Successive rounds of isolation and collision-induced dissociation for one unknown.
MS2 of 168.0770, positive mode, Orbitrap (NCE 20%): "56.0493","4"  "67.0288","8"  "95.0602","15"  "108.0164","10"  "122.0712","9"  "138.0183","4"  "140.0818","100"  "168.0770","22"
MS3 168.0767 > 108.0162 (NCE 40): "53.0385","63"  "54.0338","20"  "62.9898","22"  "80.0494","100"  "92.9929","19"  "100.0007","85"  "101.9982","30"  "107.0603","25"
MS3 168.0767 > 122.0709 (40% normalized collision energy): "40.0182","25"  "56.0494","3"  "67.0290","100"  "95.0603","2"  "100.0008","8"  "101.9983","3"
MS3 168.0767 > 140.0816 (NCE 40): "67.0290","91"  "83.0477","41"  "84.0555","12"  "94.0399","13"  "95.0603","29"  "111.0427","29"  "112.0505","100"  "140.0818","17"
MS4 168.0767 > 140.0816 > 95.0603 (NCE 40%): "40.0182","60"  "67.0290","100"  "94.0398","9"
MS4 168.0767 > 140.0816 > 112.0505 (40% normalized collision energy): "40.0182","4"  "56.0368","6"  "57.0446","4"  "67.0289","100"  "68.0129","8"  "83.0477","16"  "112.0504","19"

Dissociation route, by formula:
C7H10N3O2+ -(CH2O2)-> C6H8N3+
C7H10N3O2+ -(CO)-> C6H10N3O+ -(CH3NO)-> C5H7N2+
C7H10N3O2+ -(CO)-> C6H10N3O+ -(C2H4)-> C4H6N3O+
adduct	[M+H]+
formula	C7H9N3O2
smiles	CCNc1cncc(C(=O)O)n1
